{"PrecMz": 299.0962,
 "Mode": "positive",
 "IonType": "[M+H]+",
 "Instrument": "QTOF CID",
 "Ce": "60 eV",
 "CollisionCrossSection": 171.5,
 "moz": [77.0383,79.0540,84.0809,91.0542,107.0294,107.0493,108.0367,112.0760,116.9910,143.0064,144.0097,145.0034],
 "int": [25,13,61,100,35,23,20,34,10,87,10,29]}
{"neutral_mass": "298.0884", "formula": "C14H16ClFN2O2", "precursor_ion": "C14H17ClFN2O2+", "diagnostic_ions": "91.0542 = benzyl/tropylium; 84.0809 = tetrahydropyridinium (piperidine type); 77.0383 = phenyl", "smiles": "O=C1CCCC(C(=O)NCc2ccc(Cl)c(F)c2)N1C"}
